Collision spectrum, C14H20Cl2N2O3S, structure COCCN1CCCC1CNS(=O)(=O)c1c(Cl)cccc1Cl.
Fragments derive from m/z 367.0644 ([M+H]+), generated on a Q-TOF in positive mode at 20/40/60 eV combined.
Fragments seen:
84.081:23
96.081:9
110.097:15
128.108:26
142.123:41
335.038:14
367.065:100
CCS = 173.6
